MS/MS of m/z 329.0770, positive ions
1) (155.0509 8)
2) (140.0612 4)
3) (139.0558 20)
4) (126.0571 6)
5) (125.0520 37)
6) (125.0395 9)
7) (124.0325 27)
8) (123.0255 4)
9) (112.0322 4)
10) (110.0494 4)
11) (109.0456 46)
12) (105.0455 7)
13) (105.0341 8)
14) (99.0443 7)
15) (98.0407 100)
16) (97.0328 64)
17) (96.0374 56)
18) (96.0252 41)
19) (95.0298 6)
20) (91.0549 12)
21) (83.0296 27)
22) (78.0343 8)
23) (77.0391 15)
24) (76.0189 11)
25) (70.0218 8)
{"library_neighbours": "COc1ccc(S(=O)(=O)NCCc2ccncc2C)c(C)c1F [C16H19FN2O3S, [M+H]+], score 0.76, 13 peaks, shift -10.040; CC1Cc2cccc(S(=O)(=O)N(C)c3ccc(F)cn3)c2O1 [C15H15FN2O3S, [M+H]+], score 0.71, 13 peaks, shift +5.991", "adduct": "[M+H]+", "formula": "C14H14F2N2O3S", "fragments": "139.0558 C8H8FO+, 96.0374 C6H5F+, 77.0391 C6H5+", "smiles": "COc1ccc(S(=O)(=O)N(C)c2ncccc2F)c(C)c1F", "instrument": "Bruker timsTOF Pro 2", "collision_energy": "60 eV", "ccs": "165.6"}
